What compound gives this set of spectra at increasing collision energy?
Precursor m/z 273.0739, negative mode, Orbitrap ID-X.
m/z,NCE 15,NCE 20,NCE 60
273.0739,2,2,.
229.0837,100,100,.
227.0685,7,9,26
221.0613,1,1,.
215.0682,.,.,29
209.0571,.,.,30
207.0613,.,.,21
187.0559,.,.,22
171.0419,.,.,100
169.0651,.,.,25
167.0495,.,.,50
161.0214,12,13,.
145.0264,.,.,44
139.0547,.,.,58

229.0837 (C12H12F3O-) is most intense at low collision energy but is overtaken by 171.0419 (C9H6F3-) at high collision energy.
Adduct:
[M-H]-
What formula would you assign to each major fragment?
229.0837 C12H12F3O-, 227.0685 C12H10F3O-, 215.0682 C11H10F3O-, 209.0571 C12H8F3-, 207.0613 C12H9F2O-, 187.0559 C12H8FO-, 171.0419 C9H6F3-, 169.0651 C12H9O-
Give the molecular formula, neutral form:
C13H13F3O3
Give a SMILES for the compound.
c1ccc(C(F)(F)F)cc1C1(C(=O)O)CCOCC1
